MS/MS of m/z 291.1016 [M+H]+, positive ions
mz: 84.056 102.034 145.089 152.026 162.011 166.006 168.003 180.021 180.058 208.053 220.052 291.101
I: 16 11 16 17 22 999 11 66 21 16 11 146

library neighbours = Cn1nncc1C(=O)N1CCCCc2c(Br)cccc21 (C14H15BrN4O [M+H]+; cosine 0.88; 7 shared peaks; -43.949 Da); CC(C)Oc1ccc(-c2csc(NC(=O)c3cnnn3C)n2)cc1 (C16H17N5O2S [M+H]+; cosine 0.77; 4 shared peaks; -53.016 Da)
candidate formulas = C10H16FN4O3P (-0.3 ppm), C14H15ClN4O (+3.0 ppm), C13H16F2O5 (-7.8 ppm), C7H12ClFN10 (+8.4 ppm), C15H10N6O (+9.4 ppm); 46 CHNOPSFCl formulas within 10 ppm
formula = C14H15ClN4O
fragments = 180.021 C9H7ClNO+, 166.006 C8H5ClNO+
smiles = O=C(c1cnnn1C)N1CCCCc2ccc(Cl)cc21
instrument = Bruker timsTOF Pro 2
collision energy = 40 eV
